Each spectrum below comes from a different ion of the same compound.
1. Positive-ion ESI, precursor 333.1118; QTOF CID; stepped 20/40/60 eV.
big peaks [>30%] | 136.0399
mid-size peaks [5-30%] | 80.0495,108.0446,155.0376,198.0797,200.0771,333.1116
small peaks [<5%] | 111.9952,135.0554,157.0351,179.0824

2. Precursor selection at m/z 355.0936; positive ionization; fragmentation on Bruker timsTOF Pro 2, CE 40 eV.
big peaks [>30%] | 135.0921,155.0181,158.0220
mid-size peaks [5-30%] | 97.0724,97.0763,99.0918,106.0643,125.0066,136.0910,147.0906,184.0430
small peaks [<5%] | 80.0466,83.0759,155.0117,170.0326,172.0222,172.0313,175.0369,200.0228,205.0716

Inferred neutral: 332.1045 from 333.1118 as [M+H]+, 332.1044 from 355.0936 as [M+Na]+
Which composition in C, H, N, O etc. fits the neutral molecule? C16H17ClN4O2
Fragment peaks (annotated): from the [M+Na]+ precursor, 158.0220 C7H5NNaO2+; 147.0906 C9H11N2+; 135.0921 C8H11N2+; 97.0763 C5H9N2+; 80.0466 C3H7NNa+
SMILES: Cc1ccc(C(=O)N2CCN(c3ccc(Cl)cn3)CC2)c(=O)[nH]1
